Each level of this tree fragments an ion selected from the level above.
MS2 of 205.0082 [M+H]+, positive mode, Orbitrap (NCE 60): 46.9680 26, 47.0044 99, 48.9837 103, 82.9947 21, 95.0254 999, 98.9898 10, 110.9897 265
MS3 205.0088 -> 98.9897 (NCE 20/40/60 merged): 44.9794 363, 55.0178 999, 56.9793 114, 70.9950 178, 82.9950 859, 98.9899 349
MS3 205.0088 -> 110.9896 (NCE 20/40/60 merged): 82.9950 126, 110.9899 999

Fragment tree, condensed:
C7H10O3PS+ -(C3H7O2P)-> C4H3OS+
C7H10O3PS+ -(C2H7O2P)-> C5H3OS+
Empirical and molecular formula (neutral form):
C7H9O3PS
Q: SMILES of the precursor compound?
CP(C)(=O)c1ccc(C(=O)O)s1
